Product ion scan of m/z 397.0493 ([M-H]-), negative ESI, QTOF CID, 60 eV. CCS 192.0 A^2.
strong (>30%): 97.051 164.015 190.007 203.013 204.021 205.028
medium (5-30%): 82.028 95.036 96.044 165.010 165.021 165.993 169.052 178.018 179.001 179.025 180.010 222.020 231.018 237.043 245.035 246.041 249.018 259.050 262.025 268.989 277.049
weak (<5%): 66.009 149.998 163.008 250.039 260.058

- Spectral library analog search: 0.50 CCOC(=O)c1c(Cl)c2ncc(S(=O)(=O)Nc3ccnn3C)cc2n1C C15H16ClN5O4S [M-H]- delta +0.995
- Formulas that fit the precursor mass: C28H11FS (+0.1 ppm), C14H15ClN6O4S (+0.4 ppm), C13H16ClF5O6 (+2.6 ppm), C10H19FO13S (+8.9 ppm); 246 CHNOPSFCl formulas within 10 ppm
- Best-fit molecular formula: C14H15ClN6O4S
- SMILES: CCOC(=O)c1c(Cl)c2ncc(S(=O)(=O)Nc3ncnn3C)cc2n1C
